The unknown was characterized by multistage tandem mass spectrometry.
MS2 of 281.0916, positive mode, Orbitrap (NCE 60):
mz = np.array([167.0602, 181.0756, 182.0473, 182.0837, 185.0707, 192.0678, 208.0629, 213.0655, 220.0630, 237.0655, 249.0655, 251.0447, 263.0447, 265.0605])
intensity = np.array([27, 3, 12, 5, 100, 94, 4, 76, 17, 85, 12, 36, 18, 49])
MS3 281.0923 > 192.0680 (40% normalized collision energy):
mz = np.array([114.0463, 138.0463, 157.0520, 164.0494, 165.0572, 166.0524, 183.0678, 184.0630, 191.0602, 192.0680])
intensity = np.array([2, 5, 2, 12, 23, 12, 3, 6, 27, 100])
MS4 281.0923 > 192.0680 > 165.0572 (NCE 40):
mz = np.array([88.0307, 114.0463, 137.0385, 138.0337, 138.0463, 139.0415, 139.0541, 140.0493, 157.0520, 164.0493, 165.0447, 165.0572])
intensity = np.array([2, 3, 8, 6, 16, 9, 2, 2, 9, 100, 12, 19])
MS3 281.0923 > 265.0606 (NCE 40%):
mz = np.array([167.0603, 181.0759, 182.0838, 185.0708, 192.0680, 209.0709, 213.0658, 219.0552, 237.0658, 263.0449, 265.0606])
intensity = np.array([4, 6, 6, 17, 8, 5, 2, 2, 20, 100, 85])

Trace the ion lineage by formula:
C16H13N2O3+ -(C3H5O3)-> C13H8N2+ -(CHN)-> C12H7N+
C16H13N2O3+ -(CH4)-> C15H9N2O3+
Question: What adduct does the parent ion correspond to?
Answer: [M+H]+
Question: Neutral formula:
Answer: C16H12N2O3
Question: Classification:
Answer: Alkaloids and derivatives / Indolonaphthyridine alkaloids
Question: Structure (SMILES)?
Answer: COc1c(OC)c2nccc3c4ccccc4n(c1=O)c23
Question: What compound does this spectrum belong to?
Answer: 4,5-DIMETHOXYCANTHIN-6-ONE
